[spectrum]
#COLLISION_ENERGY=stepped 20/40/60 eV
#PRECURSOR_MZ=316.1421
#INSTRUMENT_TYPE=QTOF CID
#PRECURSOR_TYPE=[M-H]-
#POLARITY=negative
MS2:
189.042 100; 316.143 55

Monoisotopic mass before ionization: 317.1488
Candidate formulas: C15H19N5O3 (+1.9 ppm), C11H24FNO8 (+2.5 ppm), C13H18F3N5O (+9.6 ppm), C10H17F2N9O (-9.6 ppm); 31 CHNOPSFCl formulas within 10 ppm
Suggest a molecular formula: C15H19N5O3
Product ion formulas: 189.042 C8H5N4O2-
Can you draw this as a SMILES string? O=C(NCc1nc(-c2ccco2)n[nH]1)N1C2CCC1CC(O)C2
